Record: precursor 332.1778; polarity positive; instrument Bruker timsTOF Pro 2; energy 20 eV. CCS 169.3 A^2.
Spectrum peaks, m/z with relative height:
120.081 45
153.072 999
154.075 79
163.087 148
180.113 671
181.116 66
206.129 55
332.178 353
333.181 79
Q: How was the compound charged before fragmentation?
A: [M+H]+
Q: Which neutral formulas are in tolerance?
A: C18H22FN3O2 (+2.8 ppm), C10H27ClFN7S (-4.8 ppm), C16H30NO2PS (-8.9 ppm); 37 CHNOPSFCl formulas within 10 ppm
Q: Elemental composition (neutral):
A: C18H22FN3O2
Q: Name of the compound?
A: 3-[1-(2-fluoro-6-methoxyphenyl)ethyl]-1-[2-(6-methylpyridin-3-yl)ethyl]urea
Q: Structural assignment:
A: COc1cccc(F)c1C(C)NC(=O)NCCc1ccc(C)nc1
